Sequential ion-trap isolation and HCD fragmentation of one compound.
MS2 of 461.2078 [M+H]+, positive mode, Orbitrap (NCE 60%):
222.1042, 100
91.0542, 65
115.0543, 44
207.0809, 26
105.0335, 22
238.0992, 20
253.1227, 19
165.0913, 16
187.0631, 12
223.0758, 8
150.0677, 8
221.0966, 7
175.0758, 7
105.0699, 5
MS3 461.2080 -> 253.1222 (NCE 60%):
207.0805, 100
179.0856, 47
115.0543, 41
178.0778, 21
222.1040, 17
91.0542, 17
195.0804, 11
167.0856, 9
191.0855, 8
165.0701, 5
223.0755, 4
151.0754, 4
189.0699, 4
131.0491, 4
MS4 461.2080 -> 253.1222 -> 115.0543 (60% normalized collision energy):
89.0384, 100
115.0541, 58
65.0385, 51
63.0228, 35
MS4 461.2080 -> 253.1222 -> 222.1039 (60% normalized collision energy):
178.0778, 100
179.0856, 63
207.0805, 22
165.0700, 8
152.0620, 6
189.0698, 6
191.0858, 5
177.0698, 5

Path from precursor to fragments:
C27H29N2O5+ -(C10H12N2O3)-> C17H17O2+ -(C8H10O2)-> C9H7+
C27H29N2O5+ -(C10H12N2O3)-> C17H17O2+ -(CH3O)-> C16H14O+
1. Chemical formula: C27H28N2O5
2. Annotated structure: COc1cc2c(cc1OC)C(c1ccccc1)N(C(=O)NC(Cc1ccccc1)C(=O)O)CC2
